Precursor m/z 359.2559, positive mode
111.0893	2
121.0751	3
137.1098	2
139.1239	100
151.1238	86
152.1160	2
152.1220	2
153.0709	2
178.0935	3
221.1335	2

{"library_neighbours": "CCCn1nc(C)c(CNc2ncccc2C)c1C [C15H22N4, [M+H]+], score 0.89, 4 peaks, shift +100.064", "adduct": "[M+H]+", "neutral_mass": "358.2481", "formula": "C19H30N6O", "precursor_ion": "C19H31N6O+", "groups": "lactam; secondary amine; pyrazole", "smiles": "C1C(=O)N(C)C(c2cnn(C)c2)C1CNCc1c(CC)nn(C)c1CC", "instrument": "Bruker timsTOF Pro 2", "collision_energy": "20 eV", "ccs": "259.2"}
